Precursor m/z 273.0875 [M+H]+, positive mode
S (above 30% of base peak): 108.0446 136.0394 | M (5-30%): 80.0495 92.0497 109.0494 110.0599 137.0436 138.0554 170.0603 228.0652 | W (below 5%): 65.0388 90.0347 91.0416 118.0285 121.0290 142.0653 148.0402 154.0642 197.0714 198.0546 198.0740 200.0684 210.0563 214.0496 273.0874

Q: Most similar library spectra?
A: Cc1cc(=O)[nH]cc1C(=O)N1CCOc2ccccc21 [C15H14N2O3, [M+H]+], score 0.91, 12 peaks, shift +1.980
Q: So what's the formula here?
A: C14H12N2O4
Q: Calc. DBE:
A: 10
Q: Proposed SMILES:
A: Cc1cc(=O)[nH]cc1C(=O)Nc1ccc2c(c1)OCO2
Q: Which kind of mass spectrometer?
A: Bruker timsTOF Pro 2
Q: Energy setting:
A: 40 eV
Q: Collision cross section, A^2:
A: 165.0
